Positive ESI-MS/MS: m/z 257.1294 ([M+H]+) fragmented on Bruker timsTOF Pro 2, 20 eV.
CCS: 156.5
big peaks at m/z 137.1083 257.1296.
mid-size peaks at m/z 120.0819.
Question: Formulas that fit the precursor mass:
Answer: C15H16N2O2 (+3.7 ppm), C10H22FO4P (-7.2 ppm), C10H16F4N2O (+8.8 ppm); 19 CHNOPSFCl formulas within 10 ppm
Question: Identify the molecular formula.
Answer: C15H16N2O2
Question: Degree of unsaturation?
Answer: 9
Question: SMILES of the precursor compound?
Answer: C(Cc1ccc(C)nc1)NC(=O)c1ccccc1O
